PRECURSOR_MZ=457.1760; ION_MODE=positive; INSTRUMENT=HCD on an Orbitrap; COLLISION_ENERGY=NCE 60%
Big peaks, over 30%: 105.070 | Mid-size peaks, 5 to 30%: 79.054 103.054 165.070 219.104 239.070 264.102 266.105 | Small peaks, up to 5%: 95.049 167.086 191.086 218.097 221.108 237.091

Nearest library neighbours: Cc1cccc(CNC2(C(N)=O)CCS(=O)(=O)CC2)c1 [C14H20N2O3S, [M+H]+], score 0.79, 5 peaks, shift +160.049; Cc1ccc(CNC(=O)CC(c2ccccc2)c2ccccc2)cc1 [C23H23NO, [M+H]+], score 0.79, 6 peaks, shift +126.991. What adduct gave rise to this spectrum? [M+H]+. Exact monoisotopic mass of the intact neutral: 456.1685. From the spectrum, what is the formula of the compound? C27H24N2O5. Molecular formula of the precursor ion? C27H25N2O5+. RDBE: 17. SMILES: n1oc(-c2ccc(-c3ccc(CC(=O)O)cc3)cc2)c(NC(=O)OC(C)c2ccccc2)c1C.
